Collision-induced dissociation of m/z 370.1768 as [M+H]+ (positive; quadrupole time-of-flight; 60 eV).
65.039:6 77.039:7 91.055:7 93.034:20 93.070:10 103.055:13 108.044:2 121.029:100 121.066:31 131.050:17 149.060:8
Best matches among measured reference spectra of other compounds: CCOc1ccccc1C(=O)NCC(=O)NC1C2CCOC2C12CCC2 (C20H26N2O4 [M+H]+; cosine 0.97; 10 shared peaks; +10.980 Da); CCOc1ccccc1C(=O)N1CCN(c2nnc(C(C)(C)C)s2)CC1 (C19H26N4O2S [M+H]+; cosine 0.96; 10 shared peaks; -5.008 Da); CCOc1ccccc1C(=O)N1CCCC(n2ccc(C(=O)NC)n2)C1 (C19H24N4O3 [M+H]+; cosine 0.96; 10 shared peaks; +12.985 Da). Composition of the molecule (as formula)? C20H23N3O4. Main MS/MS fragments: 149.060 C9H9O2+; 131.050 C9H7O+; 121.066 C8H9O+; 121.029 C7H5O2+; 103.055 C8H7+; 93.070 C7H9+; 93.034 C6H5O+; 77.039 C6H5+. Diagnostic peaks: 77.039 = phenyl. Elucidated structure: CCOc1ccccc1C(=O)N1CCCC1C(=O)NCc1ccc(O)nc1.
